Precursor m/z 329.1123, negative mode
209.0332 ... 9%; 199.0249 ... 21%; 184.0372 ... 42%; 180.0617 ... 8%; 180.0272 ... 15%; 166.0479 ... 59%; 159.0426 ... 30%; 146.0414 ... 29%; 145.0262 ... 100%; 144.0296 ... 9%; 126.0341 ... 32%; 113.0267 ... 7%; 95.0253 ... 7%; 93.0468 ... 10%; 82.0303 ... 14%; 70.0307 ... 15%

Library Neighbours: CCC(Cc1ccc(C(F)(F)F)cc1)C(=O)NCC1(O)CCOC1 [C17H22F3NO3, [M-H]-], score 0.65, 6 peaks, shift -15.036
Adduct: [M-H]-
Formula: C15H17F3N2O3
Fragments: 199.0249 C9H4F3NO-, 184.0372 C9H5F3N-, 180.0272 C9H4F2NO-, 166.0479 C9H6F2N-, 159.0426 C8H6F3-, 146.0414 C9H5FN-, 145.0262 C7H4F3-, 126.0341 C9H4N-
Rdbe: 7
Groups: carboxylic acid; lactam; tertiary amine; benzene ring; piperazine; trifluoromethyl
Smiles: c1cc(CN2CCN(CCC(=O)O)CC2=O)ccc1C(F)(F)F
Instrument: Bruker timsTOF Pro 2
Collision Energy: 60 eV
Ccs: 177.0
